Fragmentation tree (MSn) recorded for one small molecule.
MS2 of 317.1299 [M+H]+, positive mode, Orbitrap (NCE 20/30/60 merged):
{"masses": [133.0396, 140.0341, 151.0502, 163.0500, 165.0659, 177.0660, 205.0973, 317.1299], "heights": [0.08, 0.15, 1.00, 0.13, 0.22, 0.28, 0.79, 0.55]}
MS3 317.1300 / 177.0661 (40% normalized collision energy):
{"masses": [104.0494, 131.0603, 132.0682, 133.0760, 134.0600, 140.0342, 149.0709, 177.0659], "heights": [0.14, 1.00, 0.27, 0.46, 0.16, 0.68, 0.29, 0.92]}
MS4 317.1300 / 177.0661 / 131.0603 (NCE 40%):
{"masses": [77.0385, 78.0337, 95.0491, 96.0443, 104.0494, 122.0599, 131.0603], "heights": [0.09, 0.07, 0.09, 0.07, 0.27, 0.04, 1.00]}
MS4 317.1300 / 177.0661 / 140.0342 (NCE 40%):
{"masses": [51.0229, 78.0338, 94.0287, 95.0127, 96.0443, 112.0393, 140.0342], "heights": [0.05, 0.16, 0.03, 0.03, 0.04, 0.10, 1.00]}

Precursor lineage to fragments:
C17H18FN2O3+, minus C8H9FO gives C9H9N2O2+, minus CH2O2 gives C8H7N2+
1. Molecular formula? C17H17FN2O3
2. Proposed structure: O=C(O)c1ccc(N2CCC(Oc3ccc(F)cc3)CC2)nc1
